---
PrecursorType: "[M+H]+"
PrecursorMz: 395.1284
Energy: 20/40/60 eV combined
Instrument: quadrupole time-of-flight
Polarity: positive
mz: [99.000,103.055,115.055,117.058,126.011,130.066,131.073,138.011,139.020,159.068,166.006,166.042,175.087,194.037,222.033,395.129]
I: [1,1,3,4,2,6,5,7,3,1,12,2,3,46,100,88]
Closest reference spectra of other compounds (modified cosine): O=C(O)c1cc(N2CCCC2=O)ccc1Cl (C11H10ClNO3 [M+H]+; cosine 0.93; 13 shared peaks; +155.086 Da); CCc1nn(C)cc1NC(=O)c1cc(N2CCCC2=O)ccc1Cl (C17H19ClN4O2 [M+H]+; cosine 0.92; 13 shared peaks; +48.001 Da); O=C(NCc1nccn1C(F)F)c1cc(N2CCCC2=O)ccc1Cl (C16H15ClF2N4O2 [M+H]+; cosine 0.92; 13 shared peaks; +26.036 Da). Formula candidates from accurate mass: C11H20ClFN10OS (-0.9 ppm), C21H19ClN4O2 (+3.7 ppm), C20H19N4O3P (+4.2 ppm), C11H19FN8O5S (+7.1 ppm); 174 CHNOPSFCl formulas within 10 ppm. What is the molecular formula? C21H19ClN4O2. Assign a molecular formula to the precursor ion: C21H20ClN4O2+. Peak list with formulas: 222.033 C11H9ClNO2+, 194.037 C10H9ClNO+, 166.006 C8H5ClNO+, 138.011 C7H5ClN+, 130.066 C9H8N+. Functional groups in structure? amide, lactam, benzene ring, pyrazole, aryl chloride. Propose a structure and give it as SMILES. Cc1cc(NC(=O)c2cc(N3CCCC3=O)ccc2Cl)n(-c2ccccc2)n1.
